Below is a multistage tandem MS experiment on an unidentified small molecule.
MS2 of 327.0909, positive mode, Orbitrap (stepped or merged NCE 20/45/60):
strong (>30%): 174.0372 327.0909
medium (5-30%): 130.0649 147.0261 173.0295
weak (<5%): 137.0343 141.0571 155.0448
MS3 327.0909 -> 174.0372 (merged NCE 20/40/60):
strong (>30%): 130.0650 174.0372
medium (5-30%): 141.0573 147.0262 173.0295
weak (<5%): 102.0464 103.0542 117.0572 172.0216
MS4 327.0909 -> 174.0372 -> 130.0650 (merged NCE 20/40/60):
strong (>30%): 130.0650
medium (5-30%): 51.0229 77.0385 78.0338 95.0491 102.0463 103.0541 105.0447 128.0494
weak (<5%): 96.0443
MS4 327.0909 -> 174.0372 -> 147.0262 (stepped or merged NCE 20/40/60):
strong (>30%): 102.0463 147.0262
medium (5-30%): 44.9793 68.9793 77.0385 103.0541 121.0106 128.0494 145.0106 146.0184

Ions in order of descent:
C16H15N4O2S+ -(C6H7N3O2)-> C10H8NS+ -(CS)-> C9H8N+
C16H15N4O2S+ -(C6H7N3O2)-> C10H8NS+ -(CHN)-> C9H7S+
Question: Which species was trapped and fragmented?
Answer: [M+H]+
Question: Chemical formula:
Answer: C16H14N4O2S
Question: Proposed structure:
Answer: Cn1nc(C(=O)NCc2cccnc2-c2cccs2)ccc1=O
